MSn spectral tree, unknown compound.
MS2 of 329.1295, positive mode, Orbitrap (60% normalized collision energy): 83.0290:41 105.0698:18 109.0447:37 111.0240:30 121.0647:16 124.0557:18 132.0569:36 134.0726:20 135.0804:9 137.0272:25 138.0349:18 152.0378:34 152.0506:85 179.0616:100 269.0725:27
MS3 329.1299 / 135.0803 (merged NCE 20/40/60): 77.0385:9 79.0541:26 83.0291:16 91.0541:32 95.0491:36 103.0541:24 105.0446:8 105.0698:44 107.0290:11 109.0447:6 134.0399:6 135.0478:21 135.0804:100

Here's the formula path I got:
C18H18FN2O3+, minus C9H7FN2O2 gives C9H11O+
Question: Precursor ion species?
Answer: [M+H]+
Question: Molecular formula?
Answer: C18H17FN2O3
Question: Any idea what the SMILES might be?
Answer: COc1ccc(C2CN(c3nc4ccc(F)cc4o3)CCO2)cc1
